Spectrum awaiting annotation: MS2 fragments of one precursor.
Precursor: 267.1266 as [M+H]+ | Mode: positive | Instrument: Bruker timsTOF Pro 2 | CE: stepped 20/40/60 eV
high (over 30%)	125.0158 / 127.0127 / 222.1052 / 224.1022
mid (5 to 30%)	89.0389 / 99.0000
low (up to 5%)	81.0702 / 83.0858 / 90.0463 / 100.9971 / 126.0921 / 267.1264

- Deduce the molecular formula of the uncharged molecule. C14H19ClN2O
- Annotation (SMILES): NC(=O)C1(NCc2cccc(Cl)c2)CCCCC1
